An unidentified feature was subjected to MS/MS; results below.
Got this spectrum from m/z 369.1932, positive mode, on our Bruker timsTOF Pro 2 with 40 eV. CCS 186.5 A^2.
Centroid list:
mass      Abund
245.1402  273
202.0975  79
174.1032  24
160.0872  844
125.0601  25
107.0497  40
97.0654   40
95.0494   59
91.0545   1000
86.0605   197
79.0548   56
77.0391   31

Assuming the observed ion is [M+H]+, M is 369.1932 - 1.0073 = 368.1859 Da.
56 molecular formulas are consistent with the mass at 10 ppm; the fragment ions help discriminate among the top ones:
C17H25FN4O4 -0.2 ppm, 100%
C13H24N10OS +1.1 ppm, 100%
C18H29N2O4P -1.5 ppm, 100%
C20H24N4O3 +2.9 ppm, 100%
Candidate C20H24N4O3 preferred (+2.9 ppm, RDBE 11); candidates such as C17H25FN4O4 achieve the same coverage only with more heteroatom kinds.
Fragment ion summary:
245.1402 C13H17N4O+, loss of C7H8O2
202.0975 C11H12N3O+, loss of C9H13NO2
160.0872 C9H10N3+, loss of C11H15NO3
107.0497 C7H7O+, loss of C13H18N4O2
97.0654 C6H9O+, loss of C14H16N4O2
95.0494 C6H7O+, loss of C14H18N4O2
91.0545 C7H7+, loss of C13H18N4O3; benzyl/tropylium
86.0605 C4H8NO+, loss of C16H17N3O2
79.0548 C6H7+, loss of C14H18N4O3
Interpreted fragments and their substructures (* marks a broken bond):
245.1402 *N1CCOCC1c1ncnn1Cc1ccccc1
202.0975 *OCC(*)c1ncnn1Cc1ccccc1
160.0872 *c1ncnn1Cc1ccccc1
97.0654 *C1CC12CCOC2
Pretty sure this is O=C(C1CC12CCOC2)N1CCOCC1c1ncnn1Cc1ccccc1 - formula checks out as C20H24N4O3.
